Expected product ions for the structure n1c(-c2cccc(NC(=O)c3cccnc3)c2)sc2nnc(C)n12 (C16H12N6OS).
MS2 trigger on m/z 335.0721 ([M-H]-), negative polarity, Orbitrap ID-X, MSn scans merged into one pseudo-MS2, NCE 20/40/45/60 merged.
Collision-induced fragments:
DOMINANT [above 30% of base peak] | 222.0673 335.0721 [C16H11N6OS-] 143.0251
INTERMEDIATE [5-30%] | 57.9755 113.0053 41.9983 [CNO-] 78.0349 [C5H4N-] 114.0132 84.9991 117.0458 115.0302
MINOR [below 5%] | 64.0192
